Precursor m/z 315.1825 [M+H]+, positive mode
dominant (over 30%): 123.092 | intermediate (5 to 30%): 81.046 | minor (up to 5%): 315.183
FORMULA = C17H22N4O2
RDBE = 9
SMILES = COCCc1ccc2oc(NCc3cnn(C(C)C)c3)nc2c1
INSTRUMENT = Bruker timsTOF Pro 2
COLLISION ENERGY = 20 eV
CCS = 180.1
